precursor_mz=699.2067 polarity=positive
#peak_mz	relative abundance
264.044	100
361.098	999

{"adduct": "[2M+Na]+", "formula": "C16H16F2N2O4", "instrument": "Bruker timsTOF Pro 2", "collision_energy": "stepped 20/40/60 eV", "ccs": "238.0"}
